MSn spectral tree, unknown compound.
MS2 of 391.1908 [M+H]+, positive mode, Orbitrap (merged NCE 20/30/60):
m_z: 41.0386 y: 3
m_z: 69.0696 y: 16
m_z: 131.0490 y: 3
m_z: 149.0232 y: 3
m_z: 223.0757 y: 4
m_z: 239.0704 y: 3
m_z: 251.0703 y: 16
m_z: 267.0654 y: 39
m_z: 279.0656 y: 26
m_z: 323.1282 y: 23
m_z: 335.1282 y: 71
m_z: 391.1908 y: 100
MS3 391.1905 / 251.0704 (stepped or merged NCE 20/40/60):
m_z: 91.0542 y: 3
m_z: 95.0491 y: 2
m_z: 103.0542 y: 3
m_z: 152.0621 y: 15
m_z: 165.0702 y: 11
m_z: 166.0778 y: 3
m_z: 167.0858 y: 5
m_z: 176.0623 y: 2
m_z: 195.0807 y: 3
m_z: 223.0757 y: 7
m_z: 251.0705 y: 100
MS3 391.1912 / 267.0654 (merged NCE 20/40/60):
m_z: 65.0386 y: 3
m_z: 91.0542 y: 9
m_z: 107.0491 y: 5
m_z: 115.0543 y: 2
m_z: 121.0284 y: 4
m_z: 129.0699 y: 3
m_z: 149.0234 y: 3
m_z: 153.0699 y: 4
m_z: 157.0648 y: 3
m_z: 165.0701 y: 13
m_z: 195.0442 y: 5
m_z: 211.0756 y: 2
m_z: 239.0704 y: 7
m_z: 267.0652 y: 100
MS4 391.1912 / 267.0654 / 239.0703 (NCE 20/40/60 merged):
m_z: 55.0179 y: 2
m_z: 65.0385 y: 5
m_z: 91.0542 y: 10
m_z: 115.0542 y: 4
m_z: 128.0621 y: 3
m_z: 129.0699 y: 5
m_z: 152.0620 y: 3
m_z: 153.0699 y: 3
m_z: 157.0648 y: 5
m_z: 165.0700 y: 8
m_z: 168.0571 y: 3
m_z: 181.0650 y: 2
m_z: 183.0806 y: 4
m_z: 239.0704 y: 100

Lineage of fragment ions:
C25H27O4+, minus C9H16O gives C16H11O3+
C25H27O4+, minus C9H16 gives C16H11O4+, minus CO gives C15H11O3+
Candidate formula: C25H26O4
Compound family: Isoflav-2-enes
Identify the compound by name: Erysubin f
SMILES: CC(C)=CCc1cc(-c2coc3c(CC=C(C)C)c(O)ccc3c2=O)ccc1O
